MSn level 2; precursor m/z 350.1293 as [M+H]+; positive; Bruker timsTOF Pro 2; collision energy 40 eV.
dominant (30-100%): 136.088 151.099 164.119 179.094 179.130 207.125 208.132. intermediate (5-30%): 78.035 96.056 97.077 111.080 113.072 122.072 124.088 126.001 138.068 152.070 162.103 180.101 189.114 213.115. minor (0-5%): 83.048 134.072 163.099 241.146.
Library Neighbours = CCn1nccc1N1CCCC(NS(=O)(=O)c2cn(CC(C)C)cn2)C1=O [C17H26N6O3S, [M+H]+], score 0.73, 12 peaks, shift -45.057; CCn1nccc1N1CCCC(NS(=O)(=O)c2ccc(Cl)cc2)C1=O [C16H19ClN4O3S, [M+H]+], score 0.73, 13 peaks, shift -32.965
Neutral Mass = 349.1209
Candidate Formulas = C12H26ClFNO5P (-0.3 ppm), C20H16FN3O2 (-1.8 ppm), C15H19N5O3S (+3.3 ppm), C9H19ClF3N7O2 (-5.9 ppm); 78 CHNOPSFCl formulas within 10 ppm
Formula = C15H19N5O3S
Fragments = 207.125 C10H15N4O+; 179.130 C9H15N4+; 179.094 C8H11N4O+; 164.119 C9H14N3+; 151.099 C7H11N4+; 136.088 C7H10N3+; 124.088 C6H10N3+; 113.072 C5H9N2O+
Smiles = CCn1nccc1N1CCCC(NS(=O)(=O)c2ccccn2)C1=O
